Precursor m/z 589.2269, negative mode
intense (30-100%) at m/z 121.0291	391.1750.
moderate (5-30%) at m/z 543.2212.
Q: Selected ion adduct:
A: [M+HCOO]-
Q: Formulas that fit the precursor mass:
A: C25H44Cl2FO5P (-0.1 ppm), C22H38F6O6S (-1.2 ppm), C22H39ClF2N4O5S (-2.0 ppm), C29H36O10 (-4.0 ppm); 215 CHNOPSFCl formulas within 5 ppm
Q: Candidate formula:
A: C29H36O10
Q: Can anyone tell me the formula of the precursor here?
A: C30H37O12-
Q: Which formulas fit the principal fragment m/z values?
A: 543.2212 C29H35O10-; 391.1750 C21H27O7-; 121.0291 C7H5O2-
Q: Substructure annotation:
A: ester, ketone, alcohol, benzene ring
Q: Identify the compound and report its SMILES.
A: CC(=O)OC12COC1CC(O)C1(C)C(=O)C(O)C3=C(C)C(O)CC(O)(C(OC(=O)c4ccccc4)C21)C3(C)C
Q: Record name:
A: 10-Deacetylbaccatin III
Q: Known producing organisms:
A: Taxus baccata, Taxus wallichiana, Taxus cuspidata, Taxus brevifolia and 3 more
Q: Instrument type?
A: Orbitrap ID-X
Q: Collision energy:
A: NCE 20
